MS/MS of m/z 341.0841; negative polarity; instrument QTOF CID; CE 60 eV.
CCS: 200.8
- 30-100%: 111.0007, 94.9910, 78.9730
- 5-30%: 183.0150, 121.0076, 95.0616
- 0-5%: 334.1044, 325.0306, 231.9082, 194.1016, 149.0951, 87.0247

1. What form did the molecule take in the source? [M-H]-
2. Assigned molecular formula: C14H19ClN4O2S
3. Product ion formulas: 111.0007 C6H4Cl-; 95.0616 C5H7N2-; 78.9730 HNO2S-
4. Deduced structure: c1(C(CNS(=O)(=O)NC(C)C)n2ccnc2)ccc(Cl)cc1
